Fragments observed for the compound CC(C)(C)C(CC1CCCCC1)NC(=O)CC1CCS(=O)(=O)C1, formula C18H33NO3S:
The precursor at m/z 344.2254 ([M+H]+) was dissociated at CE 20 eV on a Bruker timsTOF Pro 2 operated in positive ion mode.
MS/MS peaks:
strong (>30%): 344.226 [C18H34NO3S+] 178.053 [C6H12NO3S+]
medium (5-30%): 161.027 [C6H9O3S+] 97.101 [C7H13+] 111.117 [C8H15+]
weak (<5%): 85.101 [C6H13+] 180.049 83.085 [C6H11+] 167.179 [C12H23+] 71.085 [C5H11+] 125.133 [C9H17+]
CCS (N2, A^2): 186.8
